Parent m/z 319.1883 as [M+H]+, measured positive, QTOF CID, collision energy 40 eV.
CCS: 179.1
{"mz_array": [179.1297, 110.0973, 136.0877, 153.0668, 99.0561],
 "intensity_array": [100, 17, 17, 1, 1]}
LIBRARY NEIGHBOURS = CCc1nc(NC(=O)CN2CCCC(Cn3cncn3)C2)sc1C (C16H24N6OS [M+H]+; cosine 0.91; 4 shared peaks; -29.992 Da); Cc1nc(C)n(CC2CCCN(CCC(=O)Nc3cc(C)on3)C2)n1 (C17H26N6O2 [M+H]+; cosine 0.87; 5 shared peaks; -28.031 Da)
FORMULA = C15H22N6O2
FRAGMENTS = 179.1297 C9H15N4+; 136.0877 C7H10N3+; 110.0973 C7H12N+
RDBE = 8
GROUPS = amide, tertiary amine, piperidine
SMILES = Cc1cc(NC(=O)CCN2CCCC(Cn3cncn3)C2)no1
